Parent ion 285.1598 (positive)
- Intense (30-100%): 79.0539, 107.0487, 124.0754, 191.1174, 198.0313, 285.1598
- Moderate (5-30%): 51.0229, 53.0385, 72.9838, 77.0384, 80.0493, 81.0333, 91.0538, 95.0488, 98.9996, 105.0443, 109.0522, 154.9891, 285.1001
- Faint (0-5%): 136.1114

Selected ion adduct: [M+H-H2O]+. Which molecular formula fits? C17H22N2O3. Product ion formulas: 124.0754 C7H10NO+, 107.0487 C7H7O+, 79.0539 C6H7+. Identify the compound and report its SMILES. O=C(NCCCc1ccccc1)NCCC(O)c1ccoc1. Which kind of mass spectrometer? Orbitrap ID-X, MSn scans merged into one pseudo-MS2. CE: merged NCE 15/20/40/60.
